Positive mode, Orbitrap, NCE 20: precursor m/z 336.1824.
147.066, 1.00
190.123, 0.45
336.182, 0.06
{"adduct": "[M+H]+", "formula": "C19H21N5O", "fragments": "190.123 C12H16NO+, 147.066 C7H7N4+", "groups": "amide, benzene ring, imidazole, pyrimidine", "smiles": "CCC(C(=O)NCCn1ccnc1-c1ncccn1)c1ccccc1"}
